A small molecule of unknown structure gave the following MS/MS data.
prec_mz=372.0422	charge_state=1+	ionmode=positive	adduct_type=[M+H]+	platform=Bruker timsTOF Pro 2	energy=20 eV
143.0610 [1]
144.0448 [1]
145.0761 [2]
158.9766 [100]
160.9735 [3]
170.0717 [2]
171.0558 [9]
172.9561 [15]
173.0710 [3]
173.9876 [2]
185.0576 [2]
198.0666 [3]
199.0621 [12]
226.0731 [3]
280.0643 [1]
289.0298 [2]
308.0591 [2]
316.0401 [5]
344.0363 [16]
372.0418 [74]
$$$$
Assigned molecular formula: C17H11Cl2N5O
Compound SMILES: O=c1c2cnn(-c3ccccc3)c2nnn1Cc1cc(Cl)ccc1Cl
